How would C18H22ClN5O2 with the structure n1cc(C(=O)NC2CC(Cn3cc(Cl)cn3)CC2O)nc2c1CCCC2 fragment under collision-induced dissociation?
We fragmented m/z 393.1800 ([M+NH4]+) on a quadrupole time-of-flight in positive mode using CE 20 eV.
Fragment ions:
185.0766 = 388 | 185.0858 = 66 | 186.0795 = 999 | 393.1796 = 84
Ion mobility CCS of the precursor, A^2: 204.0
